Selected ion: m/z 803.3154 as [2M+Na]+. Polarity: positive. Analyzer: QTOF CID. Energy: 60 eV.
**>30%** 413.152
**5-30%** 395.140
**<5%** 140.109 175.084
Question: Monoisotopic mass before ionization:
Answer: 390.1613
Question: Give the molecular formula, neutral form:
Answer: C20H26N2O4S
Question: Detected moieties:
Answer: lactam; sulfonamide; benzene ring
Question: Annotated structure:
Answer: CCOc1ccc(S(=O)(=O)NCC(C)N2CCCCC2=O)c2ccccc12
Question: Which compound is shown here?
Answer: 4-ethoxy-N-[2-(2-oxopiperidin-1-yl)propyl]naphthalene-1-sulfonamide
